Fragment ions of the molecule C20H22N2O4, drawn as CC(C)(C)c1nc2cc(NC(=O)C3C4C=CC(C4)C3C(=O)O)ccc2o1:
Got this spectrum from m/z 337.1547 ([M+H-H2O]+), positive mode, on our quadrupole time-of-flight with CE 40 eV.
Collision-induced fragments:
strong (>30%): 271.1078 [C15H15N2O3+]
medium (5-30%): 215.0447 [C11H7N2O3+] 215.0836 256.0838 [C14H12N2O3+]
weak (<5%): 225.1046 272.1175 [C15H16N2O3+]
Collision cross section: 259.4
